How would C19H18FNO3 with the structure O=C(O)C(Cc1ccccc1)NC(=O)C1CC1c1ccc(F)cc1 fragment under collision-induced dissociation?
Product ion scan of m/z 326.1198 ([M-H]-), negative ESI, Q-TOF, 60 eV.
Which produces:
91.0557, 0.469 [C7H7-]; 103.0551, 0.197 [C8H7-]; 113.0382, 0.148 [C9H5-]; 116.0503, 0.658 [C8H6N-]; 118.0654, 1.000 [C8H8N-]; 133.0465, 0.744 [C9H6F-]; 135.0602, 0.102 [C9H8F-]; 161.0399, 0.159
Ion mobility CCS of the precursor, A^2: 182.1
